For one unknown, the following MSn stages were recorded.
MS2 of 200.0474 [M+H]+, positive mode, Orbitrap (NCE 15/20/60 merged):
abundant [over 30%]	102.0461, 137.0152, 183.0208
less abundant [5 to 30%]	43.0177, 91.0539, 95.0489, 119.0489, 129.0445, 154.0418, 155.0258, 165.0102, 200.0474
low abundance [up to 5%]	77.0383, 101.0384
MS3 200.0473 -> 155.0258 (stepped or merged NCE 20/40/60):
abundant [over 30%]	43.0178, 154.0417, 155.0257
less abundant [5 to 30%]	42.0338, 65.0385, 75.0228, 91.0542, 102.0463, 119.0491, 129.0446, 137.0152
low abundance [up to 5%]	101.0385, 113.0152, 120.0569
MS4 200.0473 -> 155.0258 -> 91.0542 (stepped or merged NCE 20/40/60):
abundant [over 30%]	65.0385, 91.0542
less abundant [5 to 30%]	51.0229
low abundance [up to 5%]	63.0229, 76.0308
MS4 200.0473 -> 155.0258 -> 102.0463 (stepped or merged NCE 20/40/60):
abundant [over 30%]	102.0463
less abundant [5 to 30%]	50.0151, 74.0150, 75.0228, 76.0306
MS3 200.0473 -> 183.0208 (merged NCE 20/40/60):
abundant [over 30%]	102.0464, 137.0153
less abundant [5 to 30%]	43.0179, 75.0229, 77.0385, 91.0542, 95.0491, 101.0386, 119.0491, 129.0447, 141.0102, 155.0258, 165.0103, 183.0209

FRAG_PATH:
C9H11ClNO2+ -(CH3NO)-> C8H8ClO+ -(ClH2O)-> C8H6+
C9H11ClNO2+ -(H3N)-> C9H8ClO2+
1. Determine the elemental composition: C9H10ClNO2
2. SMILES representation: CC(N)(C(=O)O)c1ccccc1Cl
